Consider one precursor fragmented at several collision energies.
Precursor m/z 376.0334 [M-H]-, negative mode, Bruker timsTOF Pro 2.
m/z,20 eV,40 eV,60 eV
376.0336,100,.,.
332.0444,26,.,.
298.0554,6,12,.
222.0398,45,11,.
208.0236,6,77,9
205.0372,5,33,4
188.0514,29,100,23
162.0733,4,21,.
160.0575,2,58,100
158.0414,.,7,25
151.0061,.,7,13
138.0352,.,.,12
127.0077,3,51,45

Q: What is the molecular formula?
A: C17H13ClFN3O2S
Q: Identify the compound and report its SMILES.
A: Cc1sc(=O)n(CC(=O)Nc2ccc(Cl)cn2)c1-c1ccc(F)cc1
